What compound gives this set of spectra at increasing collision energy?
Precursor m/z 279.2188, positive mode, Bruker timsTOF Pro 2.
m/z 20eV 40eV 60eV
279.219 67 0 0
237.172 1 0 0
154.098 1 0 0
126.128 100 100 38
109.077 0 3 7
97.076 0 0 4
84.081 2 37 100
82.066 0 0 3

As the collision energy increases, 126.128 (C8H16N+) gives way to 84.081 (C5H10N+) as the dominant ion.
adduct: [M+H]+
fragments: 126.128 C8H16N+, 84.081 C5H10N+
formula: C15H26N4O
smiles: CC(C)N1CCCCC1C(=O)NCCc1nccn1C
name: N-[2-(1-methyl-1H-imidazol-2-yl)ethyl]-1-(propan-2-yl)piperidine-2-carboxamide
